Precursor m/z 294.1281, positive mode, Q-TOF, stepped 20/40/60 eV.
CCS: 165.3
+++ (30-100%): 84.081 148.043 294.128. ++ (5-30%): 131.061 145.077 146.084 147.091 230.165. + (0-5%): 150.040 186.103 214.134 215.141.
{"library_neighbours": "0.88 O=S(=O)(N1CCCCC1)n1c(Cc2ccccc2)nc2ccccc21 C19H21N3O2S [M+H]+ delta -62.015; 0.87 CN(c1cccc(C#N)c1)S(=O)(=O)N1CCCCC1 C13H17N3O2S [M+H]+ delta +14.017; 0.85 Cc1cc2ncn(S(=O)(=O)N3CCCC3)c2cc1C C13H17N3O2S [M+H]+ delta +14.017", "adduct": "[M+H]+", "formula": "C14H19N3O2S", "precursor_ion": "C14H20N3O2S+", "fragments": "148.043 C5H10NO2S+; 146.084 C9H10N2+; 84.081 C5H10N+", "diagnostic_ions": "84.081 = tetrahydropyridinium (piperidine type)", "groups": "sulfonamide; benzene ring; piperidine; imidazole", "smiles": "C1CCCN(S(=O)(=O)n2cnc3cc(C)c(C)cc32)C1"}
